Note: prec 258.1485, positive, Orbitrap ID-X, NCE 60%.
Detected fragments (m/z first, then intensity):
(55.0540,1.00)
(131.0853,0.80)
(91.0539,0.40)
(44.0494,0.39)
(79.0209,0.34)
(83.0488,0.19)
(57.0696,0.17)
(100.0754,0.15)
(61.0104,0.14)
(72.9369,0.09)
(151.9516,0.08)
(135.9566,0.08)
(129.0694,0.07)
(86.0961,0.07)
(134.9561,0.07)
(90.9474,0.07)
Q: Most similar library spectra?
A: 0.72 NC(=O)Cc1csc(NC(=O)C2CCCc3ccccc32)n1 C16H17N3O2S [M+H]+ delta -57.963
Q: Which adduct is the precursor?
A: [M+H-H2O]+
Q: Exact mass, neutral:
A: 275.1521
Q: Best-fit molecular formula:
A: C16H21NO3
Q: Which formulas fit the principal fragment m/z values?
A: 131.0853 C10H11+; 91.0539 C7H7+; 55.0540 C4H7+
Q: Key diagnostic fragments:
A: 91.0539 = benzyl/tropylium, 57.0696 = butyl cation
Q: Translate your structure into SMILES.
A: CC(NC(=O)C1CCc2ccccc2C1)C(C)C(=O)O
